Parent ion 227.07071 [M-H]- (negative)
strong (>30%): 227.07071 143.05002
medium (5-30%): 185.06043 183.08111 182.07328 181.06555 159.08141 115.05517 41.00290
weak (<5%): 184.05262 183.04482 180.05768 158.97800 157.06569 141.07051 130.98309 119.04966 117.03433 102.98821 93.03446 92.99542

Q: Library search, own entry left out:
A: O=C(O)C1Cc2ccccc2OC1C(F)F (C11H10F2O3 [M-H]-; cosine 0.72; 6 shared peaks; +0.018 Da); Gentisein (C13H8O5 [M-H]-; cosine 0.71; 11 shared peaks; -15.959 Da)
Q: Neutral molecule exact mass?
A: 228.0786
Q: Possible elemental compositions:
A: C6H16N2O5S (0.0 ppm), C12H14F2S (-1.9 ppm), C14H12O3 (-2.9 ppm), C5H14FN4O3P (-3.4 ppm), C7H9FN6O2 (+3.9 ppm); 9 CHNOPSFCl formulas within 5 ppm
Q: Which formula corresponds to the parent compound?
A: C14H12O3
Q: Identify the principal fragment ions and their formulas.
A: 183.08111 C13H11O-, 182.07328 C13H10O-, 181.06555 C13H9O-, 117.03433 C8H5O-, 93.03446 C6H5O-
Q: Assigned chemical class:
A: Stilbenes
Q: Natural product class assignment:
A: Shikimates and Phenylpropanoids; Stilbenoids
Q: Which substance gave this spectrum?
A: resveratrol
Q: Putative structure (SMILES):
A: c1(O)cc(O)cc(C=Cc2ccc(O)cc2)c1
Q: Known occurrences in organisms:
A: Vitis vinifera, Gnetum gnemon, among others
Q: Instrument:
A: Orbitrap ID-X, MSn scans merged into one pseudo-MS2
Q: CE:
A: NCE 20/40/45/60 merged
